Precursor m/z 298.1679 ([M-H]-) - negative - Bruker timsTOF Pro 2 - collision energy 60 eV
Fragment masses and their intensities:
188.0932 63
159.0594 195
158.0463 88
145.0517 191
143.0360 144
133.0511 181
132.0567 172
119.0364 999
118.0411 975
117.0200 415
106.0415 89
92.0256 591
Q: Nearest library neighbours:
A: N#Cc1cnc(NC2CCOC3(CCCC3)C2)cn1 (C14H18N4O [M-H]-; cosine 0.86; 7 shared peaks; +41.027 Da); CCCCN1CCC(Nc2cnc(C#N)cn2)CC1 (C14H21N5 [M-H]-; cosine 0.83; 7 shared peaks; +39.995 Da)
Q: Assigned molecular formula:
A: C16H21N5O
Q: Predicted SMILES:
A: N#Cc1cnc(NC2CCN(C(=O)C3CCCCC3)C2)cn1
